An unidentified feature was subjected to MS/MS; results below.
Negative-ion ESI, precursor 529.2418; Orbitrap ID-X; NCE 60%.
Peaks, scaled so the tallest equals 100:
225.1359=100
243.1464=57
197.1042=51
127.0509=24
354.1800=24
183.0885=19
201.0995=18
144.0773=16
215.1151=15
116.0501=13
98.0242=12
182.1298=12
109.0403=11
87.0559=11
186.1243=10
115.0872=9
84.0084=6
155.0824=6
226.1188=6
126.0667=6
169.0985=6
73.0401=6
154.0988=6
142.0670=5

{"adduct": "[M+HCOO]-", "precursor_ion": "C25H33N6O7-", "formula": "C24H32N6O5", "name": "Segetalin b", "smiles": "CC1NC(=O)C(Cc2c[nH]c3ccccc23)NC(=O)C(C)NC(=O)C(C(C)C)NC(=O)CNC1=O", "reported_from": "Gypsophila vaccaria"}
